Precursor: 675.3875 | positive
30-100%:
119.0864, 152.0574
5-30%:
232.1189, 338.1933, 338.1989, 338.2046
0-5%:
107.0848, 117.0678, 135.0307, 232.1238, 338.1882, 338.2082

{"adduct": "[2M+H]+", "formula": "C19H23N5O", "precursor_ion": "C38H47N10O2+", "fragments": "338.1989 C19H24N5O+; 232.1189 C11H14N5O+; 152.0574 C5H6N5O+; 135.0307 C5H3N4O+; 119.0864 C9H11+", "smiles": "Cc1ccc(C2(CNc3nc4[nH]ncc4c(=O)[nH]3)CCCC2)c(C)c1", "name": "6-({[1-(2,4-dimethylphenyl)cyclopentyl]methyl}amino)-1H,4H,7H-pyrazolo[3,4-d]pyrimidin-4-one", "instrument": "Bruker timsTOF Pro 2", "collision_energy": "60 eV", "ccs": "260.0"}
